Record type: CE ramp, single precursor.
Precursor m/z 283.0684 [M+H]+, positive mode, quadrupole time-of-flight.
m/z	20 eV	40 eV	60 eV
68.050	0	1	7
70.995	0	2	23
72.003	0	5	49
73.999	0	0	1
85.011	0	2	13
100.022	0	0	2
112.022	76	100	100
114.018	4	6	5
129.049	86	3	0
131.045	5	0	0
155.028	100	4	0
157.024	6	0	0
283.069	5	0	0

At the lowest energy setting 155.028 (C6H7N2OS+) is the base peak; at the highest, 112.022 (C5H6NS+) is.
Determine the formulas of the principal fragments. 155.028 C6H7N2OS+, 129.049 C5H9N2S+, 112.022 C5H6NS+
Provide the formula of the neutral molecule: C11H14N4OS2
Structure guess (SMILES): Cc1csc(CNC(=O)NCc2nc(C)cs2)n1
